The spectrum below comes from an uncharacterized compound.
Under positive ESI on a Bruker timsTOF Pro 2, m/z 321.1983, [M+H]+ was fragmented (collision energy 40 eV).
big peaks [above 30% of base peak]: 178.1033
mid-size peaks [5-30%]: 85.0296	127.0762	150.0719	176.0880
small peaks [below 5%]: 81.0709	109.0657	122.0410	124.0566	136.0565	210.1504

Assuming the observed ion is [M+H]+, M is 321.1983 - 1.0073 = 320.1910 Da.
Of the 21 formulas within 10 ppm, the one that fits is C18H25FN2O2 (+3.2 ppm, RDBE 7).
Interpretation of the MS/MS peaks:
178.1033 C11H13FN+, loss of C7H13NO2
176.0880 C11H11FN+, loss of C7H15NO2
150.0719 C9H9FN+, loss of C9H17NO2
127.0762 C7H11O2+, loss of C11H15FN2
122.0410 C7H5FN+, loss of C11H21NO2
85.0296 C4H5O2+, loss of C14H21FN2
81.0709 C6H9+, loss of C12H17FN2O2
Fragment-to-structure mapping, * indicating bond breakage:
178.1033 *C1CCCN(c2cccc(F)c2)C1
176.0880 *C1CCCN(c2cccc(F)c2)C1
127.0762 *C(=O)CCC1CCCO1
We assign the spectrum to N-[1-(3-fluorophenyl)piperidin-3-yl]-3-(oxolan-2-yl)propanamide, formula C18H25FN2O2, SMILES O=C(CCC1CCCO1)NC1CCCN(c2cccc(F)c2)C1.
